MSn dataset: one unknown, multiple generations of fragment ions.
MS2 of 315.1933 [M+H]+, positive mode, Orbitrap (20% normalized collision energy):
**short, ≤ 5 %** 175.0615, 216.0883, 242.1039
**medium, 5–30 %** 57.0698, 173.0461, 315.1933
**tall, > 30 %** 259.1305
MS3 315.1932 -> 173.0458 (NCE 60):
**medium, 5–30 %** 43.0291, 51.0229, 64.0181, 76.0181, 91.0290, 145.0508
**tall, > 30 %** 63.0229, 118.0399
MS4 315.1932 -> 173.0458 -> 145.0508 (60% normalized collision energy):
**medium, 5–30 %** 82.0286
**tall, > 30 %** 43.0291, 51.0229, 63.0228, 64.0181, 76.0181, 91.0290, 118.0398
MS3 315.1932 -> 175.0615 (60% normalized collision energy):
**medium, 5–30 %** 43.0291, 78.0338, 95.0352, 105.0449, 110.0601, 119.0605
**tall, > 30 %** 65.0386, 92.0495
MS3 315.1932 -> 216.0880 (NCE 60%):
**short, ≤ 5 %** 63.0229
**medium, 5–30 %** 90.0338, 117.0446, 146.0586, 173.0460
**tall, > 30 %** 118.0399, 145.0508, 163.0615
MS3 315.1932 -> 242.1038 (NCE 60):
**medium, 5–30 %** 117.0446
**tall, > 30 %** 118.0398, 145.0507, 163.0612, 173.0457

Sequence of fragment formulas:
C16H23N6O+ -(C8H18N2)-> C8H5N4O+ -(CO)-> C7H5N4+
C16H23N6O+ -(C8H16N2)-> C8H7N4O+
C16H23N6O+ -(C6H13N)-> C10H10N5O+
C16H23N6O+ -(C4H11N)-> C12H12N5O+
Which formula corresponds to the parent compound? C16H22N6O. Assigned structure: O=C(c1ccc(-c2nc[nH]n2)nc1)N1CCN(C(C)(C)C)CC1. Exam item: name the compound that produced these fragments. 1-tert-butyl-4-[6-(1H-1,2,4-triazol-3-yl)pyridine-3-carbonyl]piperazine.
